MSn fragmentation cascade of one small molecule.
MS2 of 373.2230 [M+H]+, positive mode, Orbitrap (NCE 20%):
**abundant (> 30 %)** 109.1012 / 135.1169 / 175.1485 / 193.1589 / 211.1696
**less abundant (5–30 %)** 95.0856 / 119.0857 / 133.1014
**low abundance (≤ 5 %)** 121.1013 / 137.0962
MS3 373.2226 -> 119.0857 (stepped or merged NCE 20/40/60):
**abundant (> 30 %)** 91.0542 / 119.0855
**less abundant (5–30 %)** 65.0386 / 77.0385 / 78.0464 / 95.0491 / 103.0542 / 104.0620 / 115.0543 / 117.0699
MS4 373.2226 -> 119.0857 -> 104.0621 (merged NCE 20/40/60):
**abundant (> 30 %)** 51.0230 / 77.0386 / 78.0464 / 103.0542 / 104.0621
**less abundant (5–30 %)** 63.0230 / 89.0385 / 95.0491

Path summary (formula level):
C19H33O7+ -(C10H22O7)-> C9H11+ -(CH3)-> C8H8+
What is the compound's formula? C19H32O7. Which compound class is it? Lipids and lipid-like molecules > Fatty Acyls > Fatty acyl glycosides. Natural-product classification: Terpenoids; Apocarotenoids. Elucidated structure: CC1=CC(=O)CC(C)(C)C1CCC(C)OC1OC(CO)C(O)C(O)C1O. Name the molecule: 3,5,5-Trimethyl-4-[3-(beta-D-glucopyranosyloxy)butyl]-2-cyclohexene-1-one.
